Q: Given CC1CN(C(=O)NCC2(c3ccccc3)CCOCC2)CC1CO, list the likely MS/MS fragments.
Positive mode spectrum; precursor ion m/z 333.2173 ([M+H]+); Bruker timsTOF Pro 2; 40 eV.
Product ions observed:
{"ms2": [[218.118,0.06,"C13H16NO2+"],[159.113,0.11,"C7H15N2O2+"],[157.101,0.05,"C12H13+"],[142.087,1.00,"C7H12NO2+"],[129.070,0.18,"C10H9+"],[124.076,0.18,"C7H10NO+"],[116.107,0.65,"C6H14NO+"],[113.060,0.10,"C6H9O2+"],[112.076,0.22,"C6H10NO+"],[98.097,0.35,"C6H12N+"],[97.064,0.10,"C6H9O+"],[96.081,0.15,"C6H10N+"],[96.045,0.13,"C5H6NO+"],[95.050,0.14,"C6H7O+"],[91.055,0.08,"C7H7+"],[82.029,0.20,"C4H4NO+"],[81.070,0.87,"C6H9+"],[79.055,0.23,"C6H7+"],[77.039,0.09,"C6H5+"],[69.070,0.06,"C5H9+"]]}
Ion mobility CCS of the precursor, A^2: 182.1
